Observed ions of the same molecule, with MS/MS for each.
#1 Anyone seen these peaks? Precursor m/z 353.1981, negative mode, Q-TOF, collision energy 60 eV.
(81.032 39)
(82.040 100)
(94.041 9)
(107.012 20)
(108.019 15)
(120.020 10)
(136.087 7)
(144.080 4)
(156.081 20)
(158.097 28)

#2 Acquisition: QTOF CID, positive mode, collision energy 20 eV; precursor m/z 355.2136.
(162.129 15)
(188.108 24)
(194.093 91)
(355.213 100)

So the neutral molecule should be 354.2054 from 353.1981 as [M-H]-; 354.2063 from 355.2136 as [M+H]+.
Q: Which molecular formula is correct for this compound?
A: C20H26N4O2
Q: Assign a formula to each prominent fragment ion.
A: from the [M-H]- precursor, 158.097 C11H12N-, 156.081 C11H10N-, 120.020 C5H2N3O-, 108.019 C4H2N3O-, 82.040 C3H4N3-
Q: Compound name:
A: 6,8-dimethyl-N-{1-[(oxolan-3-yl)methyl]-1H-pyrazol-5-yl}-1,2,3,4-tetrahydroisoquinoline-2-carboxamide
Q: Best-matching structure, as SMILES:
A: Cc1cc(C)c2c(c1)CCN(C(=O)Nc1ccnn1CC1CCOC1)C2
